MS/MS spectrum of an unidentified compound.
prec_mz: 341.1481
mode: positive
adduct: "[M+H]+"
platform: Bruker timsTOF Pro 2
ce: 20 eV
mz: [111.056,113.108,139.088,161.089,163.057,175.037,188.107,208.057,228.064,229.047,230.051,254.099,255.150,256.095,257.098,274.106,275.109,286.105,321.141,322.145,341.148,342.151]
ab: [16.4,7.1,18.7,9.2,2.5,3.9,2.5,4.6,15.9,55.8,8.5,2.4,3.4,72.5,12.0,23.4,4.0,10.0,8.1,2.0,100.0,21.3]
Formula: C17H19F3N2O2
Smiles: CCN(CC(C)C#N)C(=O)C1CC1c1ccccc1OC(F)(F)F
